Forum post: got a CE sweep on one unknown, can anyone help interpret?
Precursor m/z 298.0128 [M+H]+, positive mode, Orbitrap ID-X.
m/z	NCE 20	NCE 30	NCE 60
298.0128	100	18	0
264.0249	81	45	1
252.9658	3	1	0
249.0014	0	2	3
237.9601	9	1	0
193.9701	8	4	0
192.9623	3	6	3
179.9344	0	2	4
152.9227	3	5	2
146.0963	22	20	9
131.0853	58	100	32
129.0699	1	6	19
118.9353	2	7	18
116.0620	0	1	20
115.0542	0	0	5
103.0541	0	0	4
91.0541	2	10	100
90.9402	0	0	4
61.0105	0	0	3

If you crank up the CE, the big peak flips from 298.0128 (C13H13ClNOS2+) to 91.0541 (C7H7+).
Q: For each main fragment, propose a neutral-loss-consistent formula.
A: 146.0963 C10H12N+; 131.0853 C10H11+; 129.0699 C10H9+; 116.0620 C9H8+; 91.0541 C7H7+
Q: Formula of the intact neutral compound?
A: C13H12ClNOS2
Q: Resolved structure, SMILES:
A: C1Cc2ccccc2C(C)N1c1ssc(=O)c1Cl
